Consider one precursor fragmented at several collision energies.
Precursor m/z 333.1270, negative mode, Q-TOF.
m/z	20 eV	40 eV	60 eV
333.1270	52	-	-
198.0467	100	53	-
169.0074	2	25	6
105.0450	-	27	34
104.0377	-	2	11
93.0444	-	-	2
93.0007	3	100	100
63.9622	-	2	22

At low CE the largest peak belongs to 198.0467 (C8H10N2O2S-); by high CE, 93.0007 (C2H5O2S-) is largest.
Question: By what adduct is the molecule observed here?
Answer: [M-H]-
Question: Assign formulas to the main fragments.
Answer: 198.0467 C8H10N2O2S-, 169.0074 C6H5N2O2S-, 105.0450 C6H5N2-, 104.0377 C6H4N2-, 93.0007 C2H5O2S-, 63.9622 O2S-
Question: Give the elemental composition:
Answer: C17H22N2O3S
Question: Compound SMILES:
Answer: CCS(=O)(=O)Nc1ccc(NCc2ccc(C)c(OC)c2)cc1
